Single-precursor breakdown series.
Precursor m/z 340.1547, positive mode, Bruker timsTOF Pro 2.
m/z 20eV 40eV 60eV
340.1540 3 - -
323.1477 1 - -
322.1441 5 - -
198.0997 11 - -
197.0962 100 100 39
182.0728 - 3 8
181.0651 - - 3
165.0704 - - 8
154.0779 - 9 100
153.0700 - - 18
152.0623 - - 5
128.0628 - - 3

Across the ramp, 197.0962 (C14H13O+) is the base peak at the low end and 154.0779 (C12H10+) at the high end.
adduct	[M+H]+
fragments	197.0962 C14H13O+, 154.0779 C12H10+, 153.0700 C12H9+
formula	C20H21NO4
smiles	COc1cccc(-c2ccc(CNC(=O)C3CC(C(=O)O)C3)cc2)c1
